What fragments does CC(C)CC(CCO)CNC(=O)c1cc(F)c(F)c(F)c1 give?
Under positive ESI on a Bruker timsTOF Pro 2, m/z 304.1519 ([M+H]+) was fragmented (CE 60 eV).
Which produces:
msms = [
    (81.014,20),
    (131.011,100,"C6H2F3+"),
    (159.006,49,"C7H2F3O+")
]
Ion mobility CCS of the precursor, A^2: 170.0
